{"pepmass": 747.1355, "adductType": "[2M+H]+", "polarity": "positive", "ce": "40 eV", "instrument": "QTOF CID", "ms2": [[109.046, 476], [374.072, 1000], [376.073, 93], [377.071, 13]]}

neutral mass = 373.0645
formula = C16H12FN5O3S
